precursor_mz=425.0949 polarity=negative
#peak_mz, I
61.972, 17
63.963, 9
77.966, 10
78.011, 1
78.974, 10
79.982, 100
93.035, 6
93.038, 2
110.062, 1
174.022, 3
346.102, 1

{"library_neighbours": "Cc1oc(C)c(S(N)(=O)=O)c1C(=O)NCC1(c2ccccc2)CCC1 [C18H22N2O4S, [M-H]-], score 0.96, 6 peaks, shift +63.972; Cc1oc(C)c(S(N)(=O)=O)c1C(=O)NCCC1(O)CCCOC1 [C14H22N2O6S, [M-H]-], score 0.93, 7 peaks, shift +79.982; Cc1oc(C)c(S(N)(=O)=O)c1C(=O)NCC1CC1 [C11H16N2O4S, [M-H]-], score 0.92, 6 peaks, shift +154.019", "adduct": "[M-H]-", "formula": "C19H23ClN2O5S", "rdbe": "9", "smiles": "Cc1oc(C)c(S(N)(=O)=O)c1C(=O)NCC1(c2cccc(Cl)c2)CCOCC1", "instrument": "Bruker timsTOF Pro 2", "collision_energy": "60 eV", "ccs": "195.2"}
